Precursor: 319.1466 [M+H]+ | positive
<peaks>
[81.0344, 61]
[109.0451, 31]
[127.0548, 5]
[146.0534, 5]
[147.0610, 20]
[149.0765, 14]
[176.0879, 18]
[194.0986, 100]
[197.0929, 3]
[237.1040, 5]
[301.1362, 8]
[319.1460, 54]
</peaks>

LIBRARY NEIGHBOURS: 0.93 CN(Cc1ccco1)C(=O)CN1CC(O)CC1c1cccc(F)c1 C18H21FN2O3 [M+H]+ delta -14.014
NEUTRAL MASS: 318.1380
FORMULA: C17H19FN2O3
FRAGMENTS: 194.0986 C11H13FNO+; 147.0610 C10H8F+; 109.0451 C7H6F+
DIAGNOSTIC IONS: 109.0451 = fluorobenzyl
SMILES: O=C(CN1CC(O)CC1c1cccc(F)c1)NCc1ccco1
INSTRUMENT: Bruker timsTOF Pro 2
COLLISION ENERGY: 20/40/60 eV combined
